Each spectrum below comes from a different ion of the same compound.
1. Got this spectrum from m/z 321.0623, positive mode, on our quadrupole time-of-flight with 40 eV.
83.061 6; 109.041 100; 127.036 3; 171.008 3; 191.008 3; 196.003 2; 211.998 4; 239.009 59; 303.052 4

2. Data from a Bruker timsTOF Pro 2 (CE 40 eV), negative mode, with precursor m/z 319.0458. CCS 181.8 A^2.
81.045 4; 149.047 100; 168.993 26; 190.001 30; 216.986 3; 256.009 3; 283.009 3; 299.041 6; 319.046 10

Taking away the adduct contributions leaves 320.0550 from 321.0623 as [M+H]+; 320.0531 from 319.0458 as [M-H]-.
Formula: C14H10F2N4OS
Fragments: from the [M+H]+ precursor, 303.052 C14H9F2N4S+, 239.009 C10H5F2N2OS+, 109.041 C5H5N2O+, 83.061 C4H7N2+
Smiles: O=C(Nc1nc(-c2cc(F)ccc2F)cs1)c1ccnn1C
